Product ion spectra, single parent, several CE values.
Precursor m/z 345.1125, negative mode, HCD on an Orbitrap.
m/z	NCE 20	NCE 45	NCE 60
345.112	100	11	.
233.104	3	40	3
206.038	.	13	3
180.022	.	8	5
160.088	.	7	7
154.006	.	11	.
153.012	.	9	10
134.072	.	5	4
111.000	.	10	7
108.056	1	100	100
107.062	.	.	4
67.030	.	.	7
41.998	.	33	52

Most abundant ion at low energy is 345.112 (C17H18ClN4O2-); at high energy it is 108.056 (C5H6N3-).
Adduct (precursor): [M-H]-. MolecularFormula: C17H19ClN4O2. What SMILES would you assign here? Cc1nccc(NC2COCCC2NC(=O)c2ccc(Cl)cc2)n1.
